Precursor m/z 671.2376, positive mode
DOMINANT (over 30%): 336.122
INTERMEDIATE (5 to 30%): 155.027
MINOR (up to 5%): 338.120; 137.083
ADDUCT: [2M+H]+
FORMULA: C15H18ClN5O2
PRECURSOR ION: C30H37Cl2N10O4+
FRAGMENTS: 336.122 C15H19ClN5O2+, 155.027 C8H8ClO+
GROUPS: amide; methoxy; secondary amine; benzene ring; aryl chloride
SMILES: COc1cc(Cl)ccc1CNC(=O)C1Cn2c(C)nnc2CN1
INSTRUMENT: Bruker timsTOF Pro 2
COLLISION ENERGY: stepped 20/40/60 eV
CCS: 239.5
